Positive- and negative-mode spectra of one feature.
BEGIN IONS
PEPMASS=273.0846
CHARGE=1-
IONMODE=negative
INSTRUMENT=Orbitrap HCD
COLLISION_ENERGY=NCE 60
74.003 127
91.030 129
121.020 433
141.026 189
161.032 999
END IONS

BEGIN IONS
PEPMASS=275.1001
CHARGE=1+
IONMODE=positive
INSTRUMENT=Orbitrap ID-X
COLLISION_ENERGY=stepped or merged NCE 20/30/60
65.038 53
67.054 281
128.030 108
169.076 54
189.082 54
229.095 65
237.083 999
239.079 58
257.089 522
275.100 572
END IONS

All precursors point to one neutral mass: 274.0919 from 273.0846 as [M-H]-; 274.0928 from 275.1001 as [M+H]+.
What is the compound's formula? C12H13F3N2O2
Main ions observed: from the [M-H]- precursor, 161.032 C6H4F3N2-, 141.026 C6H3F2N2-, 121.020 C6H2FN2-, 91.030 C5H3N2-, 74.003 C5N-
Elucidated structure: CC1CN(c2ncccc2C(F)(F)F)CC1C(=O)O
